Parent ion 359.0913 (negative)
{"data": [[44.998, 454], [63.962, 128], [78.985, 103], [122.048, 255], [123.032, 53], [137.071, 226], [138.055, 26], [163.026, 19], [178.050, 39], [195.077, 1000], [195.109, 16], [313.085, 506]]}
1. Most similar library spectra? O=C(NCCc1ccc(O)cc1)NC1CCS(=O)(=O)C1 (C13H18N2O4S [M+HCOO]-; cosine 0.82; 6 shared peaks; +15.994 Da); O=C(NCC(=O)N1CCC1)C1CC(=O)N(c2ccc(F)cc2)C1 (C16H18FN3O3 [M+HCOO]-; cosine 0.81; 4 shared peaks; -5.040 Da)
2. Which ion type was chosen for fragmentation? [M+HCOO]-
3. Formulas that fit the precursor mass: C12H20ClFO6 (-0.5 ppm), C13H18N2O5S (-1.7 ppm), C14H19O6P (+3.7 ppm), C9H12ClFN10 (+3.8 ppm); 31 CHNOPSFCl formulas within 5 ppm
4. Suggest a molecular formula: C13H18N2O5S
5. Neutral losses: CH2O2 (formic acid from the adduct) to 313.085
6. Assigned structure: COc1cn(CC(=O)NC2CCS(=O)(=O)C2)c(C)cc1=O
7. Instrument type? Orbitrap ID-X
8. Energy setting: NCE 15/20/60 merged
